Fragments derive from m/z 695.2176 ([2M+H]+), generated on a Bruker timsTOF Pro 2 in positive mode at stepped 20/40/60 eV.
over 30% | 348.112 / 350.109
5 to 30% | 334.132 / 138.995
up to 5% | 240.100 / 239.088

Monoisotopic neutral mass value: 347.1037. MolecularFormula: C17H18ClN3O3. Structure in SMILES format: O=C(Cc1ccon1)N1CCCN(C(=O)c2ccc(Cl)cc2)CC1.
